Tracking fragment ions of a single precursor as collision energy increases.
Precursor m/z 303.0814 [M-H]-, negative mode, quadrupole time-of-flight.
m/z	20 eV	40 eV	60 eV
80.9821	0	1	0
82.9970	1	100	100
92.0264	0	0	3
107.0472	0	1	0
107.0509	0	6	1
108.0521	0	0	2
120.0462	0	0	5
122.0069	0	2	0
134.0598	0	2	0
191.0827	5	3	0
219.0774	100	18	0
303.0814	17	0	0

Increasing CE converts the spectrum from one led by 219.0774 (C11H11N2O3-) to one led by 82.9970 (C4H3S-).
FRAGMENTS: 219.0774 C11H11N2O3-; 82.9970 C4H3S-
FORMULA: C15H16N2O3S
SMILES: c1cc(CNC(=O)CNC(=O)c2cccs2)cc(OC)c1
NAME: N-[(3-methoxyphenyl)methyl]-2-[(thiophen-2-yl)formamido]acetamide
